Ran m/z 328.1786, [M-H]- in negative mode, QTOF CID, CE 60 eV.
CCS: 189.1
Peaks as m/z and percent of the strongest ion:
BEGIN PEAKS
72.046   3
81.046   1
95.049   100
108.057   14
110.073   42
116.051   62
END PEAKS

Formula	C17H23N5O2
Smiles	Cn1nc(C)cc1NC(=O)CNc1ccccc1CN(C)C(C)=O
